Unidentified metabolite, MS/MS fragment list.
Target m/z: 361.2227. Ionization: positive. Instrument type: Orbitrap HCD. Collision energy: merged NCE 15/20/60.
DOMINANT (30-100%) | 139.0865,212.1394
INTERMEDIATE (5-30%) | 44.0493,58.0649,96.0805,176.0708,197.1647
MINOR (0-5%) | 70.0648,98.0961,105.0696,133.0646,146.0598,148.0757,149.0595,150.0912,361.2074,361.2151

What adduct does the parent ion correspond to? [M+H]+. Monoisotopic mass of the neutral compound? 360.2161. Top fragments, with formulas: 212.1394 C10H18N3O2+, 176.0708 C10H10NO2+, 139.0865 C7H11N2O+, 96.0805 C6H10N+, 58.0649 C3H8N+. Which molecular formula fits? C19H28N4O3. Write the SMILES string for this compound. COc1cccc2c1CN(C(=O)NC1CCN(CC(=O)N(C)C)CC1)C2.
